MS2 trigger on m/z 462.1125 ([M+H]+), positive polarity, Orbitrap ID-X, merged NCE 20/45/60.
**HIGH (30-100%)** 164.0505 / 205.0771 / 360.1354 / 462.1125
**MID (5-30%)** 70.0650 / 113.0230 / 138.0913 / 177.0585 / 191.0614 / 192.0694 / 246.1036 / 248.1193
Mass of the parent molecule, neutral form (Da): 461.1057. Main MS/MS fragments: 360.1354 C18H19FN3O4+, 246.1036 C13H13FN3O+, 205.0771 C11H10FN2O+, 191.0614 C10H8FN2O+, 138.0913 C8H12NO+, 113.0230 C5H5O3+, 70.0650 C4H8N+. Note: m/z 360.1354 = C18H19FN3O4+. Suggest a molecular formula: C21H20FN3O6S. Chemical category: Organoheterocyclic compounds > Quinolines and derivatives > Quinoline carboxylic acids. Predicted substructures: carboxylic acid; tertiary amine; aniline nitrogen; thioether; benzene ring; pyridine; piperazine. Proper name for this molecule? Prulifloxacin. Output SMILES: Cc1oc(=O)oc1CN1CCN(c2cc3c(cc2F)c(=O)c(C(=O)O)c2n3C(C)S2)CC1.
